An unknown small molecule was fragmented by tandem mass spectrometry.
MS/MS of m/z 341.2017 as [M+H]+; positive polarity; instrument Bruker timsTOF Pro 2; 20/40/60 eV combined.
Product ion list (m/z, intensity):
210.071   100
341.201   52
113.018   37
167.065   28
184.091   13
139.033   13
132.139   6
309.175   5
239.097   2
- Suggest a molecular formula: C16H28N4O2S
- Structure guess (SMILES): COC(CNC(=O)NC1CCN(c2nccs2)CC1)C(C)(C)C
